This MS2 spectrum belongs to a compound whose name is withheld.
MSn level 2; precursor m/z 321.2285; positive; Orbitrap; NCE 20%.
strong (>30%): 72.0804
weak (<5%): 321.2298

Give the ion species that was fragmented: [M+H]+. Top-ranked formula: C17H28N4O2. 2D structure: c1cc(CNC(=O)N2CCCC2(C)C)cc(OCCN(C)C)n1.
